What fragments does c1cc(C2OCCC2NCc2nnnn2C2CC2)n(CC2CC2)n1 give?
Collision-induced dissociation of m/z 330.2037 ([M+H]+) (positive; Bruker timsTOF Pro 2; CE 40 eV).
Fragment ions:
{"msms": [[81.0454,100,"C4H5N2+"],[94.0657,21],[95.0607,30,"C5H7N2+"],[107.0608,64,"C6H7N2+"],[109.0766,29,"C6H9N2+"],[111.0669,48,"C4H7N4+"],[119.0609,29,"C7H7N2+"],[121.0767,31,"C7H9N2+"],[122.0720,36,"C6H8N3+"],[131.0615,16,"C8H7N2+"],[134.0746,17],[135.0921,84,"C8H11N2+"],[136.0882,65,"C7H10N3+"],[137.0712,29,"C7H9N2O+"],[138.1030,58,"C7H12N3+"],[148.0874,61,"C8H10N3+"],[165.1137,34,"C8H13N4+"],[166.0981,24,"C8H12N3O+"],[204.1249,20],[220.1448,17,"C12H18N3O+"]]}
